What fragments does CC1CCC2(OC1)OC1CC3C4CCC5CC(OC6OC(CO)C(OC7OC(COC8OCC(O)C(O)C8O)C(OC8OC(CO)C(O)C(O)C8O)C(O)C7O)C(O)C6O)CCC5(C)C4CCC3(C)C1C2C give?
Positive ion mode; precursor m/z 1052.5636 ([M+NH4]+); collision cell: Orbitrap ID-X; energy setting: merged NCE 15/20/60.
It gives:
85.0281 39 C4H5O2+
97.0282 20 C5H5O2+
145.0494 26 C6H9O4+
163.0601 20 C6H11O5+
295.1028 66
325.1132 35
399.3264 22 C27H43O2+
417.3369 100 C27H45O3+
